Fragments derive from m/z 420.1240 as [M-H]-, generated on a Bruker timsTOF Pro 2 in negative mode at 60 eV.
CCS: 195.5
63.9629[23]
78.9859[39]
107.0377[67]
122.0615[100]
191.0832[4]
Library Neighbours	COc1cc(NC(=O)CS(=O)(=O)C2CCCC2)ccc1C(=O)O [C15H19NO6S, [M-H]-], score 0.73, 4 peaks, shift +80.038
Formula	C19H23N3O6S
Fragments	122.0615 C7H8NO-; 107.0377 C6H5NO-; 78.9859 CH3O2S-
Smiles	COc1cccc(NC(=O)CN(CC(=O)Nc2cccc(OC)c2)S(C)(=O)=O)c1
